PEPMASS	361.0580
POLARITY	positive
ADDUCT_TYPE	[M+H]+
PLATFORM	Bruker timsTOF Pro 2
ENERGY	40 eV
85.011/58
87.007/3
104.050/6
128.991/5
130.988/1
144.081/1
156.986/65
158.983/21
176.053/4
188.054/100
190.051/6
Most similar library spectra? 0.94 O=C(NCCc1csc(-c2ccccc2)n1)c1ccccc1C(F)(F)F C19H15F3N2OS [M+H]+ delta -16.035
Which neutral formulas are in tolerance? C14H17Cl2F3O3 (+0.1 ppm), C11H14ClN6O4P (+1.3 ppm), C18H14ClFN2OS (+2.2 ppm), C10H15F2N2O8P (-7.5 ppm); 156 CHNOPSFCl formulas within 10 ppm
Chemical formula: C18H14ClFN2OS
Report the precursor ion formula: C18H15ClFN2OS+
Annotate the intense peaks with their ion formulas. 128.991 C6H3ClF+
Loss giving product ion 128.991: C12H12N2OS
Identify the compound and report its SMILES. O=C(NCCc1csc(-c2ccccc2)n1)c1cccc(Cl)c1F
